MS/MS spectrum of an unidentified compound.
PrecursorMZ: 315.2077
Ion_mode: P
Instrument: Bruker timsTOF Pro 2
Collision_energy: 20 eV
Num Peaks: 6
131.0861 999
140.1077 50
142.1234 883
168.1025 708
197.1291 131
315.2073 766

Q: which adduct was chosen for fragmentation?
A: [M+H]+
Q: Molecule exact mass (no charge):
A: 314.1994
Q: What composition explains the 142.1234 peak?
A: C8H16NO+
Q: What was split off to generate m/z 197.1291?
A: C9H10
Q: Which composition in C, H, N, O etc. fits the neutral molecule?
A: C19H26N2O2
Q: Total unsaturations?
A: 8
Q: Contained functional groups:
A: urea, benzene ring, pyrrolidine
Q: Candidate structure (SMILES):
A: O=C(NCc1ccc(C2CC2)cc1)N1CCC(C2CCOC2)C1
